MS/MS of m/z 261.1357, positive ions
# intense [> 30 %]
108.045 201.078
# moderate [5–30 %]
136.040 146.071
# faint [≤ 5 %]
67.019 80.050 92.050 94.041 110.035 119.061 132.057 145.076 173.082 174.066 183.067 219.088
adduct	[M+H]+
neutral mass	260.1273
formula	C13H16N4O2
fragments	201.078 C10H9N4O+; 136.040 C7H6NO2+; 110.035 C4H4N3O+; 108.045 C6H6NO+; 80.050 C5H6N+
smiles	Cc1cc(C(=O)Nc2ccnn2C(C)C)cc(O)n1
name	2-hydroxy-6-methyl-N-[1-(propan-2-yl)-1H-pyrazol-5-yl]pyridine-4-carboxamide
instrument	Bruker timsTOF Pro 2
collision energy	40 eV
ccs	167.9
